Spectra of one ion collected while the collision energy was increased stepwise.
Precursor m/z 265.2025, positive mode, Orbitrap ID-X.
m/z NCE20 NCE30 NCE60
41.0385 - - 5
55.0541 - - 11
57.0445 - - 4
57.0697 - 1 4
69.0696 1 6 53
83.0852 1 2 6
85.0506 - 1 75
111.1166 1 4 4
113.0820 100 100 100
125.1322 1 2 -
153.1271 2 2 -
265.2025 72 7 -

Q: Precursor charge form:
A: [M+H]+
Q: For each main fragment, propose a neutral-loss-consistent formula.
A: 113.0820 C4H9N4+, 85.0506 C2H5N4+, 69.0696 C5H9+, 55.0541 C4H7+
Q: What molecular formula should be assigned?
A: C14H24N4O
Q: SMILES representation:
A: O=C(CC1CCCCC1(C)C)Nc1nncn1CC
